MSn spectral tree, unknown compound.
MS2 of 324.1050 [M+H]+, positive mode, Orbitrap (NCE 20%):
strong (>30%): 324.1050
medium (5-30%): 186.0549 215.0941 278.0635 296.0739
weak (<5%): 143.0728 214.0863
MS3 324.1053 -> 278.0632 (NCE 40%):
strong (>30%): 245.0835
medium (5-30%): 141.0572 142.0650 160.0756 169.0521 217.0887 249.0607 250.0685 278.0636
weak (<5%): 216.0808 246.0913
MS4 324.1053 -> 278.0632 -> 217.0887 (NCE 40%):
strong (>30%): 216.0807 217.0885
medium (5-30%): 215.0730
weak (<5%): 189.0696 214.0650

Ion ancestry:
C19H18NO2S+ -(C2H6O)-> C17H12NOS+
{"formula": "C19H17NO2S", "smiles": "CCOC(=O)c1cc2ccccc2nc1CSc1ccccc1", "name": "ethyl 2-[(phenylsulfanyl)methyl]-3-quinolinecarboxylate"}
